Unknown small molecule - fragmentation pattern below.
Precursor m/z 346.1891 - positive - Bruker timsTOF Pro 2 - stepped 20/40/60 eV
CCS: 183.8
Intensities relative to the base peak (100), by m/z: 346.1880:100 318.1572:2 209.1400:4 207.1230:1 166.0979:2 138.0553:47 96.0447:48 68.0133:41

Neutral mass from [M+NH4]+: 346.1891 - 18.0338 = 328.1553 Da.
Accurate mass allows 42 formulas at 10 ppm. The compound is C14H24N4O3S (-5.0 ppm, 5 rings plus double bonds).
Interpreting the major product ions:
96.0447 C5H6NO+, loss of C9H22N4O2S
68.0133 C3H2NO+, loss of C11H26N4O2S
Pretty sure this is 1-ethyl-N-[3-(pyrrolidin-1-yl)oxan-4-yl]-1H-pyrazole-4-sulfonamide, C14H24N4O3S, SMILES n1(CC)cc(S(=O)(=O)NC2CCOCC2N2CCCC2)cn1.
